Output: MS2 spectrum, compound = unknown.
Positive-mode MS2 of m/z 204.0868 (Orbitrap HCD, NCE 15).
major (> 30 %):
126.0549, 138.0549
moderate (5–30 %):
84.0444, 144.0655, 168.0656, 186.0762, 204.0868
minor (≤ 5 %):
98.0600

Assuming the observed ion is [M+H-H2O]+, M is 204.0868 + 17.0033 = 221.0901 Da.
5 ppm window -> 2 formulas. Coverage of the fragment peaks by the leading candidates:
C8H15NO6 +0.7 ppm, 50%
C9H19NOS2 -3.2 ppm, 0%
Assigning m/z 126.0549 as C6H8NO2+ works for C8H15NO6; the same peak has no subformula in C9H19NOS2.
Chosen: C8H15NO6. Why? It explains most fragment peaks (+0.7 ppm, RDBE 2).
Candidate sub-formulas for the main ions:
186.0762 C8H12NO4+, loss of water (H2O)
168.0656 C8H10NO3+, loss of two waters (H4O2)
144.0655 C6H10NO3+, loss of C2H4O2
138.0549 C7H8NO2+, loss of CH6O3
126.0549 C6H8NO2+, loss of C2H6O3
98.0600 C5H8NO+, loss of C3H6O4
84.0444 C4H6NO+, loss of C4H8O4
Structure: CC(=O)NC1C(O)OC(CO)C(O)C1O (C8H15NO6).
Anyone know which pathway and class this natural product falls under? Carbohydrates / Aminosugars and aminoglycosides / Aminosugars
